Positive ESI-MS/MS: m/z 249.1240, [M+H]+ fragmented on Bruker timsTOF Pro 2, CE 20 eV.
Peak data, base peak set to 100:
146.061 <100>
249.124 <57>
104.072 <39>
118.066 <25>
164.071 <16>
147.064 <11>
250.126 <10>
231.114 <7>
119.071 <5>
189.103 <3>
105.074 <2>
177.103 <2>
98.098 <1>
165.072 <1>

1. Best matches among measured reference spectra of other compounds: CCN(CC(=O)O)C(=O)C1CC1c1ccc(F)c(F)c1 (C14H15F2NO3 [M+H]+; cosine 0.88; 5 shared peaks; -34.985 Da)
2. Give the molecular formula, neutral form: C13H16N2O3
3. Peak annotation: 231.114 C13H15N2O2+; 146.061 C9H8NO+; 118.066 C8H8N+; 104.072 C4H10NO2+
4. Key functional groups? carboxylic acid, amide, pyridine
5. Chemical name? 3-{N-methyl-1-[2-(pyridin-3-yl)cyclopropyl]formamido}propanoic acid
6. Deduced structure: CN(CCC(=O)O)C(=O)C1CC1c1cccnc1
